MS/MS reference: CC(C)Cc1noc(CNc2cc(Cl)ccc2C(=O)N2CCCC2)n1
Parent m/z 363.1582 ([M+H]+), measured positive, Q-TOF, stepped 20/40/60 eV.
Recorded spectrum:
big peaks, 30-100%: [166.006]
mid-size peaks, 5-30%: [72.081, 84.081, 102.034, 111.000, 138.011, 168.021, 237.080, 292.085, 363.159]
CCS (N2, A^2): 185.8
